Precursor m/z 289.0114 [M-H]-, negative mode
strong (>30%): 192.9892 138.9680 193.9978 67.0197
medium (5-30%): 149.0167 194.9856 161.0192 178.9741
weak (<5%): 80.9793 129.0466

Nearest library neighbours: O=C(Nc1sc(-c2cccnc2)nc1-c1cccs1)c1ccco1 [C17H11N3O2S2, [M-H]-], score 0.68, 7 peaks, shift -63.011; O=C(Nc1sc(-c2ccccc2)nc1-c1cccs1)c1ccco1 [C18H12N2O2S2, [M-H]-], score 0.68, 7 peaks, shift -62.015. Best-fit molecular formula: C13H10N2O2S2. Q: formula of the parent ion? C13H9N2O2S2-. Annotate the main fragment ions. 193.9978 C8H6N2S2-; 192.9892 C8H5N2S2-; 161.0192 C8H5N2S-; 149.0167 C7H5N2S-; 67.0197 C4H3O-. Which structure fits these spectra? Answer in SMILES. Cc1nc(-c2cccs2)c(NC(=O)c2ccco2)s1. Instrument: Bruker timsTOF Pro 2. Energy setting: 60 eV. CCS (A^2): 163.6.
